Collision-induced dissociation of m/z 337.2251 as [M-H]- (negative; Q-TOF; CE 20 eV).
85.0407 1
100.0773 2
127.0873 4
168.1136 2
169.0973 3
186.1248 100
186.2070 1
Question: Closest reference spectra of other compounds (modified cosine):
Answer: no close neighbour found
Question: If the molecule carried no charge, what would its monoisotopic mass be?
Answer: 338.2318
Question: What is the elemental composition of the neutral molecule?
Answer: C17H30N4O3
Question: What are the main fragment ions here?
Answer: 186.1248 C8H16N3O2-, 127.0873 C6H11N2O-
Question: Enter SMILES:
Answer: CC(C)NC(=O)CN(C)CC(=O)NC(=O)NCCC1=CCCCC1
